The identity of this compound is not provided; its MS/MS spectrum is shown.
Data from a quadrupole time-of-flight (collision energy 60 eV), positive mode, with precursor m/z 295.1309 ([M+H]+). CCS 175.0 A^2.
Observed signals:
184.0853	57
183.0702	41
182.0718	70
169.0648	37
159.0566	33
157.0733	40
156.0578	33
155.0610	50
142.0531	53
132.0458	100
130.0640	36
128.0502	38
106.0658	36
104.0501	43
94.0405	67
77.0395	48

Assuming [M+H]+, what neutral mass results? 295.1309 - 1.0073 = 294.1236 Da.
34 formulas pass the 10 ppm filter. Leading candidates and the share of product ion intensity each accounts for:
C12H15FN6O2 -1.5 ppm, 79%
C15H14N6O +2.4 ppm, 83%
C13H19N4O2P -3.2 ppm, 79%
C9H16F2N6O3 -5.3 ppm, 81%
C12H18N6OS -9.0 ppm, 74%
Equal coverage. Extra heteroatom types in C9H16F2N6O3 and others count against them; C15H14N6O stands (+2.4 ppm, RDBE 12).
Product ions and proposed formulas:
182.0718 C11H8N3+, loss of C4H7N3O
155.0610 C10H7N2+, loss of C5H8N4O
132.0458 C8H6NO+, loss of C7H9N5
106.0658 C7H8N+, loss of C8H7N5O
104.0501 C7H6N+, loss of C8H9N5O
94.0405 C4H4N3+, loss of C11H11N3O
77.0395 C6H5+, loss of C9H10N6O; phenyl
Structure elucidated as Nc1nccnc1C(=O)Nc1cccc(Cn2ccnc2)c1; its formula is C15H14N6O.
